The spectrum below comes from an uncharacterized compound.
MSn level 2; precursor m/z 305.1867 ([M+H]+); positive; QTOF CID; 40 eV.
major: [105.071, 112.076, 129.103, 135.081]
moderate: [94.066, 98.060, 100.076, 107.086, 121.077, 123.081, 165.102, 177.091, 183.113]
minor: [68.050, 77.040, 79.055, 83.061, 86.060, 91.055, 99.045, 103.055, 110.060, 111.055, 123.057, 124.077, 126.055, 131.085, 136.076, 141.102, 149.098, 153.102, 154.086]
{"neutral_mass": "304.1787", "precursor_ion": "C17H25N2O3+", "fragments": "177.091 C11H13O2+; 135.081 C9H11O+; 129.103 C6H13N2O+; 112.076 C6H10NO+; 105.071 C8H9+", "diagnostic_ions": "100.076 = methylene-morpholinium", "formula": "C17H24N2O3", "rdbe": "7", "groups": "amide, secondary amine, benzene ring, morpholine, pyrrolidine", "smiles": "Cc1cccc(OCCC(=O)N2CCOC3CNCC32)c1C"}
